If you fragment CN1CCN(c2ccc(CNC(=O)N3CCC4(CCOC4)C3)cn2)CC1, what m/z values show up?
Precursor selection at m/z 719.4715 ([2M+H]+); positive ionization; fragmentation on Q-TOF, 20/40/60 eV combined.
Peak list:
M/Z = 176.0812,178.1337,190.1346,233.1404,303.1810,360.2399
norm. int. = 3,12,28,4,5,100
assignment = C9H10N3O+,C10H16N3+,C11H16N3+,C12H17N4O+,C16H23N4O2+,C19H30N5O2+
